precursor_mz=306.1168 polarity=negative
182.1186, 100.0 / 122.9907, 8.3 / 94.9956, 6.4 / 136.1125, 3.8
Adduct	[M-H]-
Neutral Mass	307.1242
Formula	C16H21NO3S
Precursor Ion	C16H20NO3S-
Fragments	182.1186 C10H16NO2-, 136.1125 C9H14N-, 122.9907 C6H3OS-, 94.9956 C5H3S-
Groups	carboxylic acid, amide, piperidine, thiophene
Name	1-[2-(thiophen-3-yl)acetyl]-decahydroquinoline-2-carboxylic acid
Smiles	O=C(O)C1CCC2CCCCC2N1C(=O)Cc1ccsc1
Instrument	Bruker timsTOF Pro 2
Collision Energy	60 eV
Ccs	186.6
